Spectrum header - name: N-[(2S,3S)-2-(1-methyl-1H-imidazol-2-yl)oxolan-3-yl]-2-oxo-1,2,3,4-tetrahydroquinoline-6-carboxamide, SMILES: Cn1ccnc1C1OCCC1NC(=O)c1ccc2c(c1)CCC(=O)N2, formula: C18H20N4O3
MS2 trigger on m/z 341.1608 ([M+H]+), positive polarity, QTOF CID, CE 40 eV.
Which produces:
118.0657 4 C8H8N+
123.0924 3 C7H11N2+
146.0606 6 C9H8NO+
150.1032 6 C8H12N3+
151.0873 7 C8H11N2O+
168.1138 3 C8H14N3O+
174.0560 100 C10H8NO2+
Collision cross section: 187.1
